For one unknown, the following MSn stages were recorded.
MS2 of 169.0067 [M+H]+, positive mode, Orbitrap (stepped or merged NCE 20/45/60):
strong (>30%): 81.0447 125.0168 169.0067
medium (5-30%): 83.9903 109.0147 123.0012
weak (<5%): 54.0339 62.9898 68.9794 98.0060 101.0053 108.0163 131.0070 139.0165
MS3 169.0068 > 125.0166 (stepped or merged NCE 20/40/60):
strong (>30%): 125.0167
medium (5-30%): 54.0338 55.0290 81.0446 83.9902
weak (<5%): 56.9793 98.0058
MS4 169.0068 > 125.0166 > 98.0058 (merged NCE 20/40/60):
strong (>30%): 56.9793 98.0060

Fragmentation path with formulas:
C6H5N2O2S+ -(CO2)-> C5H5N2S+ -(CHN)-> C4H4NS+
Q: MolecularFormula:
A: C6H4N2O2S
Q: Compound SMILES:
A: c1cn2c(C(=O)O)csc2n1
